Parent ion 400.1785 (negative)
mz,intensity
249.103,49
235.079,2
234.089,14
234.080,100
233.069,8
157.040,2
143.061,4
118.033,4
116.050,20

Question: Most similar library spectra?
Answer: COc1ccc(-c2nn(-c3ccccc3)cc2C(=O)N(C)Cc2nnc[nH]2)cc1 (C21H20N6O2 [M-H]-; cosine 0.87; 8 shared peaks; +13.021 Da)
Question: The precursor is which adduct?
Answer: [M-H]-
Question: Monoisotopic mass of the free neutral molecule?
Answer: 401.1852
Question: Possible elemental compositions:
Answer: C20H32FNO2S2 (-0.2 ppm), C23H23N5O2 (+1.5 ppm), C18H24ClN9 (+3.6 ppm); 82 CHNOPSFCl formulas within 10 ppm
Question: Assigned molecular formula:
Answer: C23H23N5O2
Question: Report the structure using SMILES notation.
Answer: COc1ccc(-c2nn(-c3ccccc3)cc2C(=O)NCCCn2ccnc2)cc1
Question: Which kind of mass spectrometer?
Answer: Bruker timsTOF Pro 2
Question: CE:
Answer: 40 eV
Question: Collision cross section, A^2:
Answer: 209.2
